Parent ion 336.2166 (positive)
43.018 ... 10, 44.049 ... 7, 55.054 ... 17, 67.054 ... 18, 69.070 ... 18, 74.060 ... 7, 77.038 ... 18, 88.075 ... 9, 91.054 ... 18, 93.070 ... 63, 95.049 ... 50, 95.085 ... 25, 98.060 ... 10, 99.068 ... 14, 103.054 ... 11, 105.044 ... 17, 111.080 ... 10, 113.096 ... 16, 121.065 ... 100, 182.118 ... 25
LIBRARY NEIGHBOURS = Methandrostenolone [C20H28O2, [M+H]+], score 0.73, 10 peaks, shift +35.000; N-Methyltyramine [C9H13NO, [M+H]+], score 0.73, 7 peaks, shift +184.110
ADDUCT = [M+H]+
NEUTRAL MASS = 335.2097
FORMULA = C19H29NO4
SMILES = COCCN(CC1(C)CCOCC1)C(=O)C(C)Oc1ccccc1
INSTRUMENT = Orbitrap ID-X
COLLISION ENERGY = 60% (normalized)
